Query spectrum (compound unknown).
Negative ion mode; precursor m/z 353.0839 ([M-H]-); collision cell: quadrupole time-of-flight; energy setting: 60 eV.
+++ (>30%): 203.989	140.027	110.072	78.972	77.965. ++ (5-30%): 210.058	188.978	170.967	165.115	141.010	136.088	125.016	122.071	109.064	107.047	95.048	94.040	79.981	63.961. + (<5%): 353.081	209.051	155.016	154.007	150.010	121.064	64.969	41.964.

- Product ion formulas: 203.989 C7H7ClNO2S-; 188.978 C7H6ClO2S-; 165.115 C8H13N4-; 122.071 C6H8N3-; 110.072 C5H8N3-; 107.047 C5H5N3-; 77.965 NO2S-; 63.961 O2S-
- Best-fit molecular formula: C15H19ClN4O2S
- Groups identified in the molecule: sulfonamide, benzene ring, aryl chloride
- Proper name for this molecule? 3-chloro-N-{2-ethyl-5H,6H,7H,8H-[1,2,4]triazolo[1,5-a]pyridin-6-yl}-2-methylbenzene-1-sulfonamide
- Candidate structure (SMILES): C(C)c1nc2n(n1)CC(NS(=O)(=O)c1cccc(Cl)c1C)CC2
